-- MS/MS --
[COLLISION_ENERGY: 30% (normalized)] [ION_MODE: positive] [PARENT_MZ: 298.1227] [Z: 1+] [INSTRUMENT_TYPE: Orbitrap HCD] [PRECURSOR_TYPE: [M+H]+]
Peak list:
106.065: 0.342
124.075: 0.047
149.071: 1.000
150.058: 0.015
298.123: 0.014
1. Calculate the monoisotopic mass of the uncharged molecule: 297.1147
2. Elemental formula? C13H19N3O3S
3. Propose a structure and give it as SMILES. CC(NC(=O)N1CCCS(=O)(=O)CC1)c1ccccn1
